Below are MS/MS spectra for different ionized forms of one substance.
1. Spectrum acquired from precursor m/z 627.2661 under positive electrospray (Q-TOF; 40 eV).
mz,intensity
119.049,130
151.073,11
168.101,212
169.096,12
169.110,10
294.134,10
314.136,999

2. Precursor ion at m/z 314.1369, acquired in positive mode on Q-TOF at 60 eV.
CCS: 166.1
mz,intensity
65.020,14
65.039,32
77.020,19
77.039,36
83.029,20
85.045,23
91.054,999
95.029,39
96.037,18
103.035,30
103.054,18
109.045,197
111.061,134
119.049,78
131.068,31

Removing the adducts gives 313.1294 from 627.2661 as [2M+H]+; 313.1296 from 314.1369 as [M+H]+.
Molecular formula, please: C16H18F3NO2
Fragment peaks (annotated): from the [M+H]+ precursor, 119.049 C8H7O+; 111.061 C7H8F+; 109.045 C7H6F+; 91.054 C7H7+; 77.039 C6H5+
What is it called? N-[2-(trifluoromethyl)cyclohexyl]-2,3-dihydro-1-benzofuran-2-carboxamide
Give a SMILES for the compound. O=C(NC1CCCCC1C(F)(F)F)C1Cc2ccccc2O1
